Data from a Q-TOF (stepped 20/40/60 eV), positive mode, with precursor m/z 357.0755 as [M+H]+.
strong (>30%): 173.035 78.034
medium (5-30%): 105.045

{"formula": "C17H13ClN4O3", "smiles": "CNC(=O)c1cc(NC(=O)c2cnc3ccccn3c2=O)ccc1Cl"}
